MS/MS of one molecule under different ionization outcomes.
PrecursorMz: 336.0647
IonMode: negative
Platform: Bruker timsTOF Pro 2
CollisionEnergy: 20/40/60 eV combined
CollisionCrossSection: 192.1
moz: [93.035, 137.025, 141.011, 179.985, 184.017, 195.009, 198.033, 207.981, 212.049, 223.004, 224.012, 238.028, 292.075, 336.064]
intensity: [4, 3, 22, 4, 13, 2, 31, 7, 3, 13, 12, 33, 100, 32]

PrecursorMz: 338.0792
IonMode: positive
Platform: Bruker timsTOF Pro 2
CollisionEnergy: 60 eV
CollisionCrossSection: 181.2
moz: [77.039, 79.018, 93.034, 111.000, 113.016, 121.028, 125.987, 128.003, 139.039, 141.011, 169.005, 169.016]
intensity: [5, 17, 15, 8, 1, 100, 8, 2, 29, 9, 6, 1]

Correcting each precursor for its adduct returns 337.0720 from 336.0647 as [M-H]-, 337.0719 from 338.0792 as [M+H]+.
Question: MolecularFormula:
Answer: C16H16ClNO5
Question: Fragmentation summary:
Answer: from the [M-H]- precursor, 292.075 C15H15ClNO3-; 198.033 C9H9ClNO2-; 184.017 C8H7ClNO2-; 179.985 C8H3ClNO2-; 141.011 C7H6ClO-
Question: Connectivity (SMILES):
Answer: COc1cc(C(=O)N(C)Cc2cc(C(=O)O)c(C)o2)ccc1Cl
